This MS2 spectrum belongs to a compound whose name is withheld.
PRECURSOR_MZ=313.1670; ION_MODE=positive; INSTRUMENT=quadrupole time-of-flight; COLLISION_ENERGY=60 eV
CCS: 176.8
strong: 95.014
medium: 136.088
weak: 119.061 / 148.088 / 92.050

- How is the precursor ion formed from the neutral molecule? [M+H]+
- Molecular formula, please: C17H20N4O2
- Please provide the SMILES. O=C(c1ccco1)N1CCC(Nc2ccnc(C3CC3)n2)CC1
